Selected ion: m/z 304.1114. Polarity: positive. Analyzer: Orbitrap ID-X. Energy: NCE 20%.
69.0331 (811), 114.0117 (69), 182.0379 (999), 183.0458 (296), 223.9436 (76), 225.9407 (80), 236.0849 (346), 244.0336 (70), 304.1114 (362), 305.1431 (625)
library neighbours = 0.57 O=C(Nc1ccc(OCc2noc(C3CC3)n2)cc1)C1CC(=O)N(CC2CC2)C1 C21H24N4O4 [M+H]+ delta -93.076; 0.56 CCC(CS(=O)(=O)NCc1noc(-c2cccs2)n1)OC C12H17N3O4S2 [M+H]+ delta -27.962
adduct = [M+H-H2O]+
candidate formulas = C15H19N3O3S (-0.1 ppm), C9H18F3N3O6 (-0.3 ppm), C16H12FN7 (+2.7 ppm); 26 CHNOPSFCl formulas within 5 ppm
formula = C15H19N3O3S
smiles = Cc1cccc(C)c1OCC(=O)NNC(=S)NC(=O)C1CC1
